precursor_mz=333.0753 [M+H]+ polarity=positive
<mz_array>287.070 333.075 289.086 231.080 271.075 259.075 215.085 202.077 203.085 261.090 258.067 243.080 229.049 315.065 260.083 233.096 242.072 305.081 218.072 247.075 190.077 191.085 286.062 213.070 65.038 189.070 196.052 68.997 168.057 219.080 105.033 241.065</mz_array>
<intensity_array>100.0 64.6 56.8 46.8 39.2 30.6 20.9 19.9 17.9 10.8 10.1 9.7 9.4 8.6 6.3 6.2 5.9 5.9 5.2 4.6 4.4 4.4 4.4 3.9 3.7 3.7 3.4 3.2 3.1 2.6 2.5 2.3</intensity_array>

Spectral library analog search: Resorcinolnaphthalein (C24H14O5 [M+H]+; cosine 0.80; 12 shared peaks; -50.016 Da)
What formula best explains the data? C20H12O5
Formula, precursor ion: C20H13O5+
Peak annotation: 289.086 C19H13O3+, 287.070 C19H11O3+, 271.075 C19H11O2+
Ring/double-bond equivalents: 15
Compound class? 1-benzopyrans
Proposed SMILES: O=C1OC2(c3ccc(O)cc3Oc3cc(O)ccc32)c2ccccc21
Which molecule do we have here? fluorescein
Which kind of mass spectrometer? Orbitrap ID-X
Collision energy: 60% (normalized)
